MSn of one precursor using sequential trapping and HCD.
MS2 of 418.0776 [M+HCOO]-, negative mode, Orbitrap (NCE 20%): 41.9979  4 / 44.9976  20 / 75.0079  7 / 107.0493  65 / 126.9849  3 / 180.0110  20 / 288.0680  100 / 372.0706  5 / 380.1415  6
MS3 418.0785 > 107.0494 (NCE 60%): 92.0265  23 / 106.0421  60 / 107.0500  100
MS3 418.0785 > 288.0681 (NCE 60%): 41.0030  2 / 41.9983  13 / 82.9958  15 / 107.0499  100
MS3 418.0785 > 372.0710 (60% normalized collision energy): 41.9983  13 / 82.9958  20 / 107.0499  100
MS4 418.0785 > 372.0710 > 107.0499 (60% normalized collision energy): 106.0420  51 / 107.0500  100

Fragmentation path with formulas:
C20H20NO5S2- -(C13H13NO4S2)-> C7H7O-
C20H20NO5S2- -(CH2O2)-> C19H18NO3S2- -(C12H11NO2S2)-> C7H7O-
- Which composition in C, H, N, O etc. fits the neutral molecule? C19H19NO3S2
- What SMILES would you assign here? Cc1ccccc1OCC(=O)NCC(O)(c1cccs1)c1cccs1
